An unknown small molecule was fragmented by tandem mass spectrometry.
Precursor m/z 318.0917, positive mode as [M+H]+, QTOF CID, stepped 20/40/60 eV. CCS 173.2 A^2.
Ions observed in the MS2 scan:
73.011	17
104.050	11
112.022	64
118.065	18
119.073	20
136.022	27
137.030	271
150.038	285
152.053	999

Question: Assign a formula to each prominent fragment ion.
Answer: 152.053 C8H10NS+; 150.038 C8H8NS+; 137.030 C7H7NS+
Question: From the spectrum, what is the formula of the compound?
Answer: C15H15N3O3S
Question: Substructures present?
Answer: carboxylic acid, amide, pyridine, thiazole
Question: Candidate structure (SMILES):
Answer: Cc1cnc(C(NC(=O)c2cccc(C(=O)O)n2)C2CC2)s1
